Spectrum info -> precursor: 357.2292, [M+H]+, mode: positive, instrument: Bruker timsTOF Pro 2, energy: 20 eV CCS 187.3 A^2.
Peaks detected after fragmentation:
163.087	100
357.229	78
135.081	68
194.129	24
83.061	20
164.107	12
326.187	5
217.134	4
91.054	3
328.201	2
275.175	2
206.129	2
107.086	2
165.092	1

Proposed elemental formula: C20H28N4O2
Name: (5R,6S)-5-({[(2-ethoxyphenyl)methyl]amino}methyl)-1-methyl-6-(1-methyl-1H-imidazol-2-yl)piperidin-2-one
Top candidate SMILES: O=C1CCC(CNCc2ccccc2OCC)C(c2nccn2C)N1C
